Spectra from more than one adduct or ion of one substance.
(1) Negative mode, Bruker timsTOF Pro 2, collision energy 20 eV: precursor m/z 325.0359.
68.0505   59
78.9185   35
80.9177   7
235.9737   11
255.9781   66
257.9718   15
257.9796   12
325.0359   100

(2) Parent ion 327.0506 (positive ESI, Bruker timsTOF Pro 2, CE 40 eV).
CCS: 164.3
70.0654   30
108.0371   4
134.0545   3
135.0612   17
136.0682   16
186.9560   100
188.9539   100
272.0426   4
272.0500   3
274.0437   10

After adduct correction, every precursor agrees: 326.0432 from 325.0359 as [M-H]-; 326.0433 from 327.0506 as [M+H]+.
- Predicted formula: C14H16BrFN2O
- Product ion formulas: from the [M-H]- precursor, 255.9781 C10H8BrFNO-; 235.9737 C10H7BrNO-; 78.9185 Br-; 68.0505 C4H6N-
- In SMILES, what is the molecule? CC(C)(C#N)C(=O)NCCCc1ccc(Br)cc1F
